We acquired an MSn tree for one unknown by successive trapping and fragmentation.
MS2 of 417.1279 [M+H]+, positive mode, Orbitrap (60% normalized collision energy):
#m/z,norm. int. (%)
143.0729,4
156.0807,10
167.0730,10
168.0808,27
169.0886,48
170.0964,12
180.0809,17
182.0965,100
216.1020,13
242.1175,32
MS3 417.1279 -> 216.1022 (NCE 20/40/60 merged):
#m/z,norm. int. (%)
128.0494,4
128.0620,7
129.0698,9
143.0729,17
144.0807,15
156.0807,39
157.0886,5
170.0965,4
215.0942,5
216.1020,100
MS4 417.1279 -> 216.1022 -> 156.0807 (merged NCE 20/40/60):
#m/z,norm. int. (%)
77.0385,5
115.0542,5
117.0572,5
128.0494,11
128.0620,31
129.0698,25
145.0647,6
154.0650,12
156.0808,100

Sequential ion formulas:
C21H22FN2O4S+ -(C8H8FNO2S)-> C13H14NO2+ -(C2H4O2)-> C11H10N+
{"formula": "C21H21FN2O4S", "class": "Carbazoles", "smiles": "O=C(O)CCn1c2c(c3ccccc31)CC(NS(=O)(=O)c1ccc(F)cc1)CC2", "name": "Ramatroban"}
